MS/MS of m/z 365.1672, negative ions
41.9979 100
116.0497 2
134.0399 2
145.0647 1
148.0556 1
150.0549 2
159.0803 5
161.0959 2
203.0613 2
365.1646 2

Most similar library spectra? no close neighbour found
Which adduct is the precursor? [M-H]-
Give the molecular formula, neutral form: C22H23FN2O2
Identify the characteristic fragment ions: 41.9979 = cyanate
Double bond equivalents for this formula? 12
Groups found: amide; benzene ring; indole; aryl fluoride
Inferred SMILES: O=C(NCCc1c[nH]c2ccc(F)cc12)C1(c2ccccc2)CCOCC1
MS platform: Orbitrap ID-X
Which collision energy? NCE 45%
